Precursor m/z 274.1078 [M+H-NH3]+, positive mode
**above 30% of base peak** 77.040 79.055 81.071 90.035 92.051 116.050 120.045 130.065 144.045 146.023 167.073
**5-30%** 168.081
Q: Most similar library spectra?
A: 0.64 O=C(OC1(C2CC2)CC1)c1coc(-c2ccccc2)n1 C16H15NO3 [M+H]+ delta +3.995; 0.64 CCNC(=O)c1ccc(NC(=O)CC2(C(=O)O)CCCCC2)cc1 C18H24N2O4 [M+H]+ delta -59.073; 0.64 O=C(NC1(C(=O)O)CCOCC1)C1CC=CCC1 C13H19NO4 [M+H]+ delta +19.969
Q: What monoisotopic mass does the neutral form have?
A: 290.1267
Q: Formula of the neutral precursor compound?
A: C15H18N2O4
Q: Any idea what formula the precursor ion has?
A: C15H16NO4+
Q: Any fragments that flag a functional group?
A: 77.040 = phenyl
Q: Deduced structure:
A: NC(=O)c1ccccc1NC(=O)CC1(C(=O)O)CCCC1
Q: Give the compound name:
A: 1-{[(2-carbamoylphenyl)carbamoyl]methyl}cyclopentane-1-carboxylic acid
Q: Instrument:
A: Bruker timsTOF Pro 2
Q: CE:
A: 60 eV
Q: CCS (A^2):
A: 160.6
